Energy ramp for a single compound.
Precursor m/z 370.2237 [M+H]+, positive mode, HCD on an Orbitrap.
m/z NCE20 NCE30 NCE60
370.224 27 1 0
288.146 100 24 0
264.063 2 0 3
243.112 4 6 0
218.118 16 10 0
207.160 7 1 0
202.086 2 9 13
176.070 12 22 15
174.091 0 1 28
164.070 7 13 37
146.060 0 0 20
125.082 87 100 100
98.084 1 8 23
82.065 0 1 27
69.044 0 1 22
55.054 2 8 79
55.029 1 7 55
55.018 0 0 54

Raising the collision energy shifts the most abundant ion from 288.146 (C14H18N5O2+) to 125.082 (C5H9N4+).
fragments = 288.146 C14H18N5O2+; 218.118 C13H16NO2+; 202.086 C12H12NO2+; 176.070 C10H10NO2+; 174.091 C11H12NO+; 164.070 C9H10NO2+; 146.060 C9H8NO+; 125.082 C5H9N4+
formula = C20H27N5O2
class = Organoheterocyclic compounds > Quinolines and derivatives > Quinolones and derivatives
smiles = C1Cc2cc(OCCCCc3nnnn3C3CCCCC3)ccc2NC1=O
name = cilostazol
